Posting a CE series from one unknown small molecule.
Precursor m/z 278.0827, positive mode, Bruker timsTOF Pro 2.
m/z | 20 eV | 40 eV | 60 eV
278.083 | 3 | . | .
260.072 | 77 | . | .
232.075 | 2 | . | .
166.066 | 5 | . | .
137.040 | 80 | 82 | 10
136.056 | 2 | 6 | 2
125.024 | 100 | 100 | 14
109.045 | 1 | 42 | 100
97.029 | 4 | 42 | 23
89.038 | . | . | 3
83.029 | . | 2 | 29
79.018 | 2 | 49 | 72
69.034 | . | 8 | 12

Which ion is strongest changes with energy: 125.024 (C6H5O3+) at the low end, 109.045 (C7H6F+) at the high end.
Adduct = [M+H]+
Fragments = 260.072 C14H11FNO3+, 137.040 C8H6FO+, 125.024 C6H5O3+, 109.045 C7H6F+, 97.029 C5H5O2+, 79.018 C5H3O+, 69.034 C4H5O+
Formula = C14H12FNO4
Smiles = Cc1cc(F)cc(C(=O)NCc2ccc(C(=O)O)o2)c1
